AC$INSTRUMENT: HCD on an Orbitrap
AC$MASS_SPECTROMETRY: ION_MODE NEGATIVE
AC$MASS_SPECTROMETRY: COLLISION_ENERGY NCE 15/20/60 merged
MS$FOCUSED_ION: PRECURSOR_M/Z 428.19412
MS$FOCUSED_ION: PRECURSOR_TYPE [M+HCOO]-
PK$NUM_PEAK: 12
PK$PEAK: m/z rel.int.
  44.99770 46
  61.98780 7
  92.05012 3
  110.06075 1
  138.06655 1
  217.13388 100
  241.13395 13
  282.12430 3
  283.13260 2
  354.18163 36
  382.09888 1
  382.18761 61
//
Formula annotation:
C20H25N5O3
Output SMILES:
O=C(Nc1ccc(C(=O)N2CCCCCC2)cc1)c1cn(C2CCOC2)nn1
